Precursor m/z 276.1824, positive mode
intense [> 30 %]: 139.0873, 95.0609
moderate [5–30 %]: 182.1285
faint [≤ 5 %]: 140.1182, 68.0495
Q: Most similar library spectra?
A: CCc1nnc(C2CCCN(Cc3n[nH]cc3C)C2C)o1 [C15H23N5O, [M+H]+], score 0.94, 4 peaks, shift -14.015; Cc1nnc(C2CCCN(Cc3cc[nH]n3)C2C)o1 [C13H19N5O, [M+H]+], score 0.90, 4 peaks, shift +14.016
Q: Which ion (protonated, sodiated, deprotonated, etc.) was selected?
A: [M+H]+
Q: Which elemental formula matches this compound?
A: C14H21N5O
Q: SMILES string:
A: Cc1nnc(C2CCCN(Cc3c[nH]nc3C)C2C)o1
Q: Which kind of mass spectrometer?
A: Bruker timsTOF Pro 2
Q: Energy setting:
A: 40 eV
Q: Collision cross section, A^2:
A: 164.3
